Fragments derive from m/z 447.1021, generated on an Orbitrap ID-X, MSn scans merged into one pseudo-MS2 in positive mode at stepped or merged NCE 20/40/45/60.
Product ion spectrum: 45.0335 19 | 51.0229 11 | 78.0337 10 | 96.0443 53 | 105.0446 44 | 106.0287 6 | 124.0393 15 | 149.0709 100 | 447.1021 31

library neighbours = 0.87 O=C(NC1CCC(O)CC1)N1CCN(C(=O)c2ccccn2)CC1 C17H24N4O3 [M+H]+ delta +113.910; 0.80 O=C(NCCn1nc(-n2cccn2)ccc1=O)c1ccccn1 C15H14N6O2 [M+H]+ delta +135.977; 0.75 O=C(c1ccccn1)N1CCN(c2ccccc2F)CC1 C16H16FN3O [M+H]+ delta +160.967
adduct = [M+H]+
formula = C20H23BrN4O3
groups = amide, tertiary amine, benzene ring, pyridine, piperazine, aryl bromide
smiles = c1(Br)ccc(OCC(=O)N2CCN(CCNC(=O)c3ccccn3)CC2)cc1
